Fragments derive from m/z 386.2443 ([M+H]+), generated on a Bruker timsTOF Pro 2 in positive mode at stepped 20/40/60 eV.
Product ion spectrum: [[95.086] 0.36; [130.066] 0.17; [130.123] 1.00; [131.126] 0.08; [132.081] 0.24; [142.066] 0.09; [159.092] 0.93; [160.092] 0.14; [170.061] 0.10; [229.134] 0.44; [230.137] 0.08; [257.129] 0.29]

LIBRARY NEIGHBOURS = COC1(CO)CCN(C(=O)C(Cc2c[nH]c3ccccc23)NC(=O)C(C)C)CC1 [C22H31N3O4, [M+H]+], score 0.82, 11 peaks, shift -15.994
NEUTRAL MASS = 385.2365
CANDIDATE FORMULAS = C22H31N3O3 (+1.3 ppm), C21H36ClNO3 (-3.5 ppm), C20H30F3N3O (+7.6 ppm), C17H29F2N7O (-8.2 ppm), C27H31NO (-9.2 ppm); 44 CHNOPSFCl formulas within 10 ppm
FORMULA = C22H31N3O3
FRAGMENTS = 257.129 C15H17N2O2+; 229.134 C14H17N2O+; 170.061 C11H8NO+; 159.092 C10H11N2+; 132.081 C9H10N+; 130.123 C7H16NO+; 130.066 C9H8N+; 95.086 C7H11+
RDBE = 9
SMILES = c1ccc2c(CC(NC(=O)C(C)C)C(=O)NC3CCCC3CCO)c[nH]c2c1
